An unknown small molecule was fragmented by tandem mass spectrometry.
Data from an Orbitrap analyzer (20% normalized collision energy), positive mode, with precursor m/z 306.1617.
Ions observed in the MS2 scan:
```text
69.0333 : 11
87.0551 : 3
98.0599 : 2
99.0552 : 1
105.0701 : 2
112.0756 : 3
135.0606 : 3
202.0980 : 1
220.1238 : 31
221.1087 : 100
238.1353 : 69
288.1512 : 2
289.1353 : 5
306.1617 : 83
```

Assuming [M+H]+, what neutral mass results? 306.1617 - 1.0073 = 305.1544 Da.
12 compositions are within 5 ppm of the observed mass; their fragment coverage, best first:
C16H20FN3O2 +1.5 ppm, 87%
C7H22F2N7O2P +1.2 ppm, 79%
C17H24NO2P -0.1 ppm, 40%
C14H25FNO3P -3.9 ppm, 37%
C11H21ClFN7 +4.3 ppm, 31%
Most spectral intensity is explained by C16H20FN3O2; it sits at +1.5 ppm with RDBE 8.
Diagnostic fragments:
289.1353 C16H18FN2O2+, loss of ammonia (H3N)
238.1353 C12H17FN3O+, loss of C4H4O
221.1087 C12H14FN2O+, loss of C4H7NO
220.1238 C12H15FN3+, loss of C4H6O2
112.0756 C6H10NO+, loss of C10H11FN2O
87.0551 C3H7N2O+, loss of C13H14FNO
69.0333 C4H5O+, loss of C12H16FN3O
Parts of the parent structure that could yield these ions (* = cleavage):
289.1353 *CCN(C(*)=O)C(CNC(=O)C1CC1)Cc1cccc(F)c1
238.1353 *NCC(Cc1cccc(F)c1)N1CCNC1=O
221.1087 *CC(Cc1cccc(F)c1)N1CCNC1=O
112.0756 *C(*)CNC(=O)C1CC1
All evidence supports C16H20FN3O2 with the connectivity O=C(NCC(Cc1cccc(F)c1)N1CCNC1=O)C1CC1.
